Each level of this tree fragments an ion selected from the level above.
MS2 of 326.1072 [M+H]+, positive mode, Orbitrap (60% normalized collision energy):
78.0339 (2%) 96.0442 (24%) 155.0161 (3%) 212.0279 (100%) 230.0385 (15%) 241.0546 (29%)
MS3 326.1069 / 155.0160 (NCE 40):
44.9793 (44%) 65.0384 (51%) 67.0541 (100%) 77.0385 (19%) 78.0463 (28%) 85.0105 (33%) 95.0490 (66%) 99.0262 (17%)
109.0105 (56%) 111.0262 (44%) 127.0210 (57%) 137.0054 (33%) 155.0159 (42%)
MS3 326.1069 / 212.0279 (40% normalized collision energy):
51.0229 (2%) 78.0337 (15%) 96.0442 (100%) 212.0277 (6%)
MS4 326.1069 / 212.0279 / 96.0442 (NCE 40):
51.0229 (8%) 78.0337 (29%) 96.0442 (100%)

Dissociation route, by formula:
C16H16N5OS+, minus C5H10N2O gives C11H6N3S+
FORMULA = C16H15N5OS
SMILES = C1CC1NC(=O)CNc1nc(-c2ccccn2)nc2sccc12
